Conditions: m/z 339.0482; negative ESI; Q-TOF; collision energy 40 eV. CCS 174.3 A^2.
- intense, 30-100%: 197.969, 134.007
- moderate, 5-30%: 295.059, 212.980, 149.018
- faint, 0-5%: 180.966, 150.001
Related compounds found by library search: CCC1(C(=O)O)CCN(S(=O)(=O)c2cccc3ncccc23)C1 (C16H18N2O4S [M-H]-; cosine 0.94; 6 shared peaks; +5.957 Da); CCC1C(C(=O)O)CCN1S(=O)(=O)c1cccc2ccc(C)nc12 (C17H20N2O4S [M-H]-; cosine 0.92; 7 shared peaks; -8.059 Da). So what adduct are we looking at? [M-H]-. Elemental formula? C14H16N2O4S2. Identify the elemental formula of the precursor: C14H15N2O4S2-. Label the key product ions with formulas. 295.059 C13H15N2O2S2-, 197.969 C7H4NO2S2-, 134.007 C7H4NS-. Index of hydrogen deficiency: 8. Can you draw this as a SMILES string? CCC1C(C(=O)O)CCN1S(=O)(=O)c1cnc2ccsc2c1.
